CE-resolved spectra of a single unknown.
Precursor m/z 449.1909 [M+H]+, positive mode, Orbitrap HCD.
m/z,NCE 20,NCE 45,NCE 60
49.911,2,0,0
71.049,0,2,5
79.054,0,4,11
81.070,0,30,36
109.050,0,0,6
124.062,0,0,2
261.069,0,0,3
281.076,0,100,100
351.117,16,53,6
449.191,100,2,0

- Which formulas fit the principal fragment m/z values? 351.117 C15H14F3N6O+, 81.070 C6H9+, 79.054 C6H7+
- What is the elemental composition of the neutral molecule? C21H23F3N6O2
- Chemical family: Organoheterocyclic compounds > Imidazopyrimidines > Purines and purine derivatives
- Molecular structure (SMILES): OC1CCC(Nc2ncc3nc(Nc4c(F)cc(F)cc4F)n(C4CCOC4)c3n2)CC1
- Name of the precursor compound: Tanzisertib
